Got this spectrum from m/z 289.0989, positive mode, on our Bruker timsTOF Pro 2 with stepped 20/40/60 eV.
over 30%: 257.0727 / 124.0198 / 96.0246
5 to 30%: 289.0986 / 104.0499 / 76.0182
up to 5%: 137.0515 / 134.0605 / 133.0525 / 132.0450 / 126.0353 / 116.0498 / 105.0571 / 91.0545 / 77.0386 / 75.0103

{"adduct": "[M+H]+", "neutral_mass": "288.0910", "precursor_ion": "C15H14FN2O3+", "formula": "C15H13FN2O3", "groups": "ester, amide, methoxy, benzene ring, pyridine, aryl fluoride", "smiles": "COC(=O)c1ccccc1N(C)C(=O)c1cncc(F)c1"}
